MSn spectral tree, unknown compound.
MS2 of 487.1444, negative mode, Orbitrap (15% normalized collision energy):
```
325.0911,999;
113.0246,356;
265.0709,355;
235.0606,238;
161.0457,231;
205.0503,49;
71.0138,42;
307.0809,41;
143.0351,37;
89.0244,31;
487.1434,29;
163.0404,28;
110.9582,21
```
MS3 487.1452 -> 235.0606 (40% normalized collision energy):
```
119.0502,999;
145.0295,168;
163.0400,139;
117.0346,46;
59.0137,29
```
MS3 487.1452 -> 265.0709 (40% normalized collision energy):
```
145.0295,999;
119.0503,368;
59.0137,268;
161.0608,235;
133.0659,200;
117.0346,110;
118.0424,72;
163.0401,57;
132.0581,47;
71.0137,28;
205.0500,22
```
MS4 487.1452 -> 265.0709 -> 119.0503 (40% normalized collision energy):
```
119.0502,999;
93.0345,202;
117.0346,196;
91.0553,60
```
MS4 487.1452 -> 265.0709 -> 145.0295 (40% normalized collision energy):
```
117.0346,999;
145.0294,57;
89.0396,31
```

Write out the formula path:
C21H27O13- -(C9H16O8)-> C12H11O5-
C21H27O13- -(C8H14O7)-> C13H13O6- -(C5H6O5)-> C8H7O-
C21H27O13- -(C8H14O7)-> C13H13O6- -(C4H8O4)-> C9H5O2-
- Which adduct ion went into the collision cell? [M-H]-
- Formula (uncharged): C21H28O13
- Annotated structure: O=C(C=Cc1ccc(O)cc1)OCC1OC(O)C(OC2OC(CO)C(O)C(O)C2O)C(O)C1O
